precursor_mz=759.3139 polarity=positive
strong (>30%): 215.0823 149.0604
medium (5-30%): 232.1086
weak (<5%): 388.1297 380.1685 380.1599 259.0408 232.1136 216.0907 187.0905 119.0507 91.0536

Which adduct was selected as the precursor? [2M+H]+
Elemental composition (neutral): C21H21N3O4
Precursor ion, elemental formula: C42H43N6O8+
What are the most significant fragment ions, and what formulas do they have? 232.1086 C12H14N3O2+, 215.0823 C12H11N2O2+, 149.0604 C9H9O2+
Any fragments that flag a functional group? 91.0536 = benzyl/tropylium
Structural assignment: CC(NC(=O)CCCc1nc2ccccc2c(=O)[nH]1)c1ccc2c(c1)OCO2
MS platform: Bruker timsTOF Pro 2
Collision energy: 60 eV
Collision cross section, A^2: 253.9
